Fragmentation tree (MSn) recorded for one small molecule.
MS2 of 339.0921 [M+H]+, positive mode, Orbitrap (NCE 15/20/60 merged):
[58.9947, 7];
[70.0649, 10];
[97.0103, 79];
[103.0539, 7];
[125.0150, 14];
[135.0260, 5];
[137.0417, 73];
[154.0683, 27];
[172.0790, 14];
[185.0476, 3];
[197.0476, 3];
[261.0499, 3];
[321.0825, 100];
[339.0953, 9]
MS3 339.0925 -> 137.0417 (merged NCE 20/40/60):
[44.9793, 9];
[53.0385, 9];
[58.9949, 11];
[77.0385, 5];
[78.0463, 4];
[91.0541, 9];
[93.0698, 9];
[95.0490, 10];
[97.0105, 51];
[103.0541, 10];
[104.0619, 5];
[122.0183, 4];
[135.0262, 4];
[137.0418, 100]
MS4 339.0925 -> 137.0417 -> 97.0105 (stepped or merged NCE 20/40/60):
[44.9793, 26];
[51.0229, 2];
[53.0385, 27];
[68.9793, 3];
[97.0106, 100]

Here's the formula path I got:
C16H20ClN2O2S+ -(C8H11ClN2O2)-> C8H9S+ -(C3H4)-> C5H5S+
Molecular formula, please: C16H19ClN2O2S
Which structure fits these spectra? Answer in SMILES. CC(O)(CNC(=O)NCc1ccc(Cl)cc1)Cc1ccsc1
